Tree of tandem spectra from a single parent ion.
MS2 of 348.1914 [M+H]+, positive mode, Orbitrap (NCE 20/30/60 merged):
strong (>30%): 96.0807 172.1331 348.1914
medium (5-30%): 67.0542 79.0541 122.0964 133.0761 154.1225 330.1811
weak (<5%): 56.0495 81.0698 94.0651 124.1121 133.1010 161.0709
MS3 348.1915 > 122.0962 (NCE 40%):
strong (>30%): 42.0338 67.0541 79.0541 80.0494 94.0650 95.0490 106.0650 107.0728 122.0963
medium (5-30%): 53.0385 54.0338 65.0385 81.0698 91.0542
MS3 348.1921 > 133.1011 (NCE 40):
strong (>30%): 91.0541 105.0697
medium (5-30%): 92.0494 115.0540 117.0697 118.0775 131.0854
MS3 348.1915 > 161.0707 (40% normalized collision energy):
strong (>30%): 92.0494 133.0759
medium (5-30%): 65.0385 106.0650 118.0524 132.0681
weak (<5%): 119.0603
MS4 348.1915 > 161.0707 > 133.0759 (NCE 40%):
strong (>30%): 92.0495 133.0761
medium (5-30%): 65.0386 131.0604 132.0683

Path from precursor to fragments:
C18H26N3O4+ -(C10H14N2O4)-> C8H12N+
C18H26N3O4+ -(C9H17NO3)-> C9H9N2O+ -(CO)-> C8H9N2+
1. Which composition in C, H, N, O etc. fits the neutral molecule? C18H25N3O4
2. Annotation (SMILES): COCC1(O)CCN(C(C)C(=O)N2CC(=O)Nc3ccccc32)CC1
